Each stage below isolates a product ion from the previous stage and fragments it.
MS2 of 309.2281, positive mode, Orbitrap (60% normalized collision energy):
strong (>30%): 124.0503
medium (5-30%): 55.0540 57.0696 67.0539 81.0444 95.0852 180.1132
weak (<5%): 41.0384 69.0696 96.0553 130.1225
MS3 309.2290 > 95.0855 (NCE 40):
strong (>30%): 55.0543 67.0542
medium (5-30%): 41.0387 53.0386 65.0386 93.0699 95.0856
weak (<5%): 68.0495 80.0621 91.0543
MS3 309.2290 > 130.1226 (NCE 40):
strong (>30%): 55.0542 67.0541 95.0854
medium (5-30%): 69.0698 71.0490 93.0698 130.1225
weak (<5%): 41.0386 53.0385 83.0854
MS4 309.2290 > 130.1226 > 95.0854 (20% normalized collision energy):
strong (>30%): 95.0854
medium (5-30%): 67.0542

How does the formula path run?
C16H29N4O2+ -(C9H18N4O2)-> C7H11+
C16H29N4O2+ -(C9H13N3O)-> C7H16NO+ -(H5NO)-> C7H11+
Which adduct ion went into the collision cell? [M+H]+. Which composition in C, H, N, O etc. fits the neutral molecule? C16H28N4O2. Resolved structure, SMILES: CCCCn1ncc(NC(=O)NCC2CCOC(C)C2)c1C.
